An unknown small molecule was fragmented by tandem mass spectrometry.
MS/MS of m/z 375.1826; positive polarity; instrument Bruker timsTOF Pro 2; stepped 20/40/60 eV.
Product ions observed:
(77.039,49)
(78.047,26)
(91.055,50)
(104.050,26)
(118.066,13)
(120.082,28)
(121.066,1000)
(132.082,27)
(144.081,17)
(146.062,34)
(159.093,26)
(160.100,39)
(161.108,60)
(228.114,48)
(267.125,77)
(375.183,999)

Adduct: [M+H]+
Precursor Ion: C22H23N4O2+
Fragments: 267.125 C15H15N4O+; 161.108 C10H13N2+; 121.066 C8H9O+; 91.055 C7H7+; 77.039 C6H5+
Formula: C22H22N4O2
Groups: methoxy, aniline nitrogen, nitrile, benzene ring, piperazine
Smiles: COc1ccc(Cc2nc(C#N)c(N3CCN(c4ccccc4)CC3)o2)cc1
